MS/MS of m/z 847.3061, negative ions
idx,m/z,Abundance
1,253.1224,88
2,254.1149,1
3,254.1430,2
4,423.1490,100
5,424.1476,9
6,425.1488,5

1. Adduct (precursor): [2M-H]-
2. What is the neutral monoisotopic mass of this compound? 424.1569
3. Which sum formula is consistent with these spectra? C22H24N4O3S
4. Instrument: Bruker timsTOF Pro 2
5. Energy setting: 60 eV
6. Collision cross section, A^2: 275.7
